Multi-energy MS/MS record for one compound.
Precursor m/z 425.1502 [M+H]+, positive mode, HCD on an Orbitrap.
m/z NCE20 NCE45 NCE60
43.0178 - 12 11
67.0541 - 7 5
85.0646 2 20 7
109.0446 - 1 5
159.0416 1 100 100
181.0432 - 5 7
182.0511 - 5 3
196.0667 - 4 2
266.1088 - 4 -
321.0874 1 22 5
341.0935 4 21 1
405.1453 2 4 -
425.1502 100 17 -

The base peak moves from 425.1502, C21H24F3N2O2S+, at the lowest energy to 159.0416, C8H6F3+, at the highest.
FRAGMENTS	341.0935 C16H16F3N2OS+; 159.0416 C8H6F3+; 85.0646 C5H9O+; 43.0178 C2H3O+
FORMULA	C21H23F3N2O2S
SMILES	O=c1nc(SCc2ccc(C(F)(F)F)cc2)c2c(n1CC1CCCO1)CCCC2
